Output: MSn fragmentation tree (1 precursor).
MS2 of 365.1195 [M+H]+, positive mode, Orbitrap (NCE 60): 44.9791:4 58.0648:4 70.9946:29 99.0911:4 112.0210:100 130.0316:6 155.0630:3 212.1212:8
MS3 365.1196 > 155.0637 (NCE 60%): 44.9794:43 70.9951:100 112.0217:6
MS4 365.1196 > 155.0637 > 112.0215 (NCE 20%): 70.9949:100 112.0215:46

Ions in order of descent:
C17H22ClN4OS+ -(C10H11ClN2O)-> C7H11N2S+ -(C2H5N)-> C5H6NS+
formula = C17H21ClN4OS
smiles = Cc1nc(CN2CCCN(C(=O)Nc3cccc(Cl)c3)CC2)cs1
